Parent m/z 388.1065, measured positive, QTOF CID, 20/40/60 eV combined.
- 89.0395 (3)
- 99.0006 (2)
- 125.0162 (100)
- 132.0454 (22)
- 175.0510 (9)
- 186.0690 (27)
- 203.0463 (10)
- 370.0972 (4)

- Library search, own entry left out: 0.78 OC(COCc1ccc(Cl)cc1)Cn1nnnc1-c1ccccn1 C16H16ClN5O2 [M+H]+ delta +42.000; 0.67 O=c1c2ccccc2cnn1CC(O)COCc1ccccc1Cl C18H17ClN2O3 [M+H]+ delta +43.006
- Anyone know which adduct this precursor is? [M+H]+
- Monoisotopic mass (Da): 387.0986
- Which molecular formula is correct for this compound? C19H18ClN3O4
- Composition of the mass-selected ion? C19H19ClN3O4+
- Give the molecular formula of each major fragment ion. 370.0972 C19H17ClN3O3+, 186.0690 C9H13ClNO+, 175.0510 C9H7N2O2+, 132.0454 C8H6NO+, 125.0162 C7H6Cl+, 89.0395 C7H5+
- Do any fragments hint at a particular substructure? 125.0162 = chlorobenzyl
- Structure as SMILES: O=C(Cn1c(=O)[nH]c(=O)c2ccccc21)N(CCO)Cc1ccc(Cl)cc1
